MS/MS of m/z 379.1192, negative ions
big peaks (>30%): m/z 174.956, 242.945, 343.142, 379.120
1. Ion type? [M+Cl]-
2. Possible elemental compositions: C12H23F3N4O2S (+1.2 ppm), C14H29FO4S2 (+1.9 ppm), C17H20N4O4 (+3.9 ppm), C13H26ClFN2O5 (-4.7 ppm); 29 CHNOPSFCl formulas within 5 ppm
3. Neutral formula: C17H20N4O4
4. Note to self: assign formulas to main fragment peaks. 343.142 C17H19N4O4-
5. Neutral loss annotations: ClH (hydrogen chloride) to 343.142
6. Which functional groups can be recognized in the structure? amide, methoxy, benzene ring
7. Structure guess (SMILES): COc1cc(C(=O)NC2CN(c3cnccn3)C2)cc(OC)c1OC
8. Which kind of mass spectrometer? Orbitrap ID-X
9. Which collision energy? NCE 15
